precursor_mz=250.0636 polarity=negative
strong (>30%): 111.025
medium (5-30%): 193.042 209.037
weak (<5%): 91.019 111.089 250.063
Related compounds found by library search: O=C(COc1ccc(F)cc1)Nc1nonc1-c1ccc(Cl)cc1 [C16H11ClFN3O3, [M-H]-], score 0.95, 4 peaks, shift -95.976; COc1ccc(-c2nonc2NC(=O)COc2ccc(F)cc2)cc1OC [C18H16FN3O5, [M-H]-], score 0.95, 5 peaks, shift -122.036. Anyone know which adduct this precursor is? [M-H]-. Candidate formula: C11H10FN3O3. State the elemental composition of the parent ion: C11H9FN3O3-. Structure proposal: Cc1nonc1NC(=O)COc1ccc(F)cc1. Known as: 2-(4-fluorophenoxy)-N-(4-methyl-1,2,5-oxadiazol-3-yl)acetamide. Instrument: Bruker timsTOF Pro 2. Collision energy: 20 eV. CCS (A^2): 152.4.
